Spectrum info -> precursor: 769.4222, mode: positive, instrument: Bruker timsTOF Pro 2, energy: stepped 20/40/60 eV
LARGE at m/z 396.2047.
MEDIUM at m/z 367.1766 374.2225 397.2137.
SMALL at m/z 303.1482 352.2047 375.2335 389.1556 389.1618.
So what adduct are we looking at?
[2M+Na]+
Deduce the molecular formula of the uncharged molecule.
C24H27N3O
Calculated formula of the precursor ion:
C48H54N6NaO2+
Rings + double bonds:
13
Proposed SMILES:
Cc1ccc(CN(C(=O)NCc2cccn2C)C2CCc3ccccc32)cc1
